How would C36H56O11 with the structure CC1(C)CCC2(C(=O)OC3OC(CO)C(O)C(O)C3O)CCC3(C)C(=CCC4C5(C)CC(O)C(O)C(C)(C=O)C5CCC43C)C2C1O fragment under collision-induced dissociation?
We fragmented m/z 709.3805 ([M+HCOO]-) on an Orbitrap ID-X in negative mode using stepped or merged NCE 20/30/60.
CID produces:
501.3197:100[C30H45O6-] 457.3292:9 421.3105:7[C29H41O2-] 59.0133:6[C2H3O2-] 207.0502:6[C7H11O7-] 709.3804:5 73.0291:4[C3H5O2-]
